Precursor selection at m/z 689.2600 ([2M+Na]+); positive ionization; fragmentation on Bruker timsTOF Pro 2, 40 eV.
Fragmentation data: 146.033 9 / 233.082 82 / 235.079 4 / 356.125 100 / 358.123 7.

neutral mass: 333.1356
precursor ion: C32H40Cl2N10NaO2+
formula: C16H20ClN5O
rdbe: 9
groups: aniline nitrogen; urea; benzene ring; piperidine; pyrazole; aryl chloride
smiles: Cn1ccc(NC(=O)NC2CCCN(c3ccccc3Cl)C2)n1
